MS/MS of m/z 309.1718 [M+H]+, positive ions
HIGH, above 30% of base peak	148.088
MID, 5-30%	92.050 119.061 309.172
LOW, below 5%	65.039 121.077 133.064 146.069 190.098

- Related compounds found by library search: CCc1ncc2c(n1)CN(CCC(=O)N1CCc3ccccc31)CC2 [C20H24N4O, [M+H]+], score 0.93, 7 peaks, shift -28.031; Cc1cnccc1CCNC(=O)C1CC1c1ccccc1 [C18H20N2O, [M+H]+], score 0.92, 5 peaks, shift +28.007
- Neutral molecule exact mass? 308.1637
- What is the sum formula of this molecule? C18H20N4O
- Write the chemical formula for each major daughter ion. 148.088 C8H10N3+; 119.061 C7H7N2+; 92.050 C6H6N+
- What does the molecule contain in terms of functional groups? amide; tertiary amine; benzene ring; pyrimidine
- Inferred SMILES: O=C(CCN1CCc2cncnc2C1)N1CCc2ccccc21
- Instrument: Bruker timsTOF Pro 2
- Which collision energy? stepped 20/40/60 eV
- CCS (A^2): 177.8
